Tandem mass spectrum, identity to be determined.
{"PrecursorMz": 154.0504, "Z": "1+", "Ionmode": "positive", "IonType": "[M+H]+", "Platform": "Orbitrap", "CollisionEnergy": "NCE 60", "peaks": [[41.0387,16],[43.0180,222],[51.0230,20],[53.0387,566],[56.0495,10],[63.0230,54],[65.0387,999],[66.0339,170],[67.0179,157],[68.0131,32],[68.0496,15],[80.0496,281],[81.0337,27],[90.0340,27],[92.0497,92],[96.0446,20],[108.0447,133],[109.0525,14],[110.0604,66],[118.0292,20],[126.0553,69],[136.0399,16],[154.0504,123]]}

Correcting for [M+H]+, the parent compound comes out at 154.0504 - 1.0073 = 153.0431 Da.
Within 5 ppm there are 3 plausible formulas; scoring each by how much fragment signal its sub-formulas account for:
C7H7NO3 +3.5 ppm, 99%
C4H8FNO4 -4.0 ppm, 8%
C5H9F2NS +4.9 ppm, 20%
Fragment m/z 108.0447 (C6H6NO+) is derivable from C7H7NO3 only; C5H9F2NS lacks the atoms for it.
Fragments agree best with C7H7NO3, which has 5 rings plus double bonds and a +3.5 ppm error.
My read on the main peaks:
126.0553 C6H8NO2+, loss of carbon monoxide (CO)
108.0447 C6H6NO+, loss of formic acid (or H2O + CO) (CH2O2)
92.0497 C6H6N+, loss of CH2O3
80.0496 C5H6N+, loss of C2H2O3
66.0339 C4H4N+, loss of C3H4O3
Candidate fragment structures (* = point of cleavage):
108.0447 *c1c[nH]c(=O)cc1C
The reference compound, Cc1cc(=O)[nH]cc1C(=O)O, has the formula C7H7NO3.
